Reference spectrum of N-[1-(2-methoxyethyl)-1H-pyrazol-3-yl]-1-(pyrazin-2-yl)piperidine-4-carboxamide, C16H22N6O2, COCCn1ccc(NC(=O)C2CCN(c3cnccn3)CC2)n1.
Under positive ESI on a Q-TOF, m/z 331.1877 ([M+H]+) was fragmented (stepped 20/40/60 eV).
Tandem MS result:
tall [over 30%]: 190.0984, 162.1032, 108.0562 | medium [5 to 30%]: 331.1882, 172.0875, 134.0719, 79.0300 | short [up to 5%]: 218.1295, 160.0874, 146.0727, 142.0981, 110.0718, 107.0609, 93.0577, 81.0456
